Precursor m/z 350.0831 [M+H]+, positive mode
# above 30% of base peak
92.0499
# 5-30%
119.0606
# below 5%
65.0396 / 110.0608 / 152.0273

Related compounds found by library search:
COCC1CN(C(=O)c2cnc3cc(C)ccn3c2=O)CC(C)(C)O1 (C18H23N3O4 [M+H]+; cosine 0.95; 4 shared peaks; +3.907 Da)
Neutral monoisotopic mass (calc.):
349.0749
Determine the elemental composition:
C17H17Cl2N3O
Assign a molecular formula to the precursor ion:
C17H18Cl2N3O+
State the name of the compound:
1-(3,4-dichlorophenyl)-4-(3-methylpyridine-2-carbonyl)piperazine
In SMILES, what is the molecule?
c1ccnc(C(=O)N2CCN(c3ccc(Cl)c(Cl)c3)CC2)c1C
Instrument:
Bruker timsTOF Pro 2
Which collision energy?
60 eV
Collision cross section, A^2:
170.6
